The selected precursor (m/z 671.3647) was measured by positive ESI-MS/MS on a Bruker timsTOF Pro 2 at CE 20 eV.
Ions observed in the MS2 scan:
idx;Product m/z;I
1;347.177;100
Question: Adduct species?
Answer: [2M+Na]+
Question: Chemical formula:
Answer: C17H28N2O2S
Question: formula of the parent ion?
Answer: C34H56N4NaO4S2+
